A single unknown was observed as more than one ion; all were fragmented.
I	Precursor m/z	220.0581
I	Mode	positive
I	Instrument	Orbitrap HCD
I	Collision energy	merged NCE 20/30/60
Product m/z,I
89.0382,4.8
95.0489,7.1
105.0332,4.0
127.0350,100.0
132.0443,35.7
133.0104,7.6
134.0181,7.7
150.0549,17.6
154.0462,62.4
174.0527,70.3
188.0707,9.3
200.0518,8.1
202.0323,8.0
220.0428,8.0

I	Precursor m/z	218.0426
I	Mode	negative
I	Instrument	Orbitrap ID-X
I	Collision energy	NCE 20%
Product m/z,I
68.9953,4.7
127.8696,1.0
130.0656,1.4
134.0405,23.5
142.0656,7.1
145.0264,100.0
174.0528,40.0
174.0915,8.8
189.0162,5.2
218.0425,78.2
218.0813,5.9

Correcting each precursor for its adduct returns 219.0508 from 220.0581 as [M+H]+; 219.0499 from 218.0426 as [M-H]-.
Q: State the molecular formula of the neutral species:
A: C9H8F3NO2
Q: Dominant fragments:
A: from the [M-H]- precursor, 174.0528 C8H7F3N-; 145.0264 C7H4F3-; 134.0405 C8H5FN-; 68.9953 CF3-
Q: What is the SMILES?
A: N(CC(=O)O)c1ccccc1C(F)(F)F
